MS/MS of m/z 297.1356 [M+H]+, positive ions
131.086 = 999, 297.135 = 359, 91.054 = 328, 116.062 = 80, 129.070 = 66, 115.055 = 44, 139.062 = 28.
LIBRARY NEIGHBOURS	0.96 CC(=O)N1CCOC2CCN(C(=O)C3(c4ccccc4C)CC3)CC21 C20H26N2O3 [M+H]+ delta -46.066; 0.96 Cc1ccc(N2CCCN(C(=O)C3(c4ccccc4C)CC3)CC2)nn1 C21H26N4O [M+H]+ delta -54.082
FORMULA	C16H16N4O2
PRECURSOR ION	C16H17N4O2+
FRAGMENTS	131.086 C10H11+, 116.062 C9H8+, 91.054 C7H7+
DIAGNOSTIC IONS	91.054 = benzyl/tropylium
SMILES	Cc1nc(Cc2noc(C3CCCc4ccccc43)n2)no1
INSTRUMENT	Bruker timsTOF Pro 2
COLLISION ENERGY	stepped 20/40/60 eV
CCS	165.0
